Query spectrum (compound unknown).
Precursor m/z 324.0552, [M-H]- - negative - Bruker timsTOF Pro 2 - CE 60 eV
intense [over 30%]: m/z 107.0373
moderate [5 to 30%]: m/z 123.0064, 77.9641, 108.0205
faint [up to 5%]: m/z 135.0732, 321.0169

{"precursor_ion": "C14H14NO6S-", "fragments": "108.0205 C6H4O2-, 77.9641 NO2S-", "formula": "C14H15NO6S", "groups": "carboxylic acid; methoxy; sulfonamide; benzene ring; furan", "smiles": "C(NS(=O)(=O)c1cc(C(=O)O)ccc1OC)c1ccoc1C"}
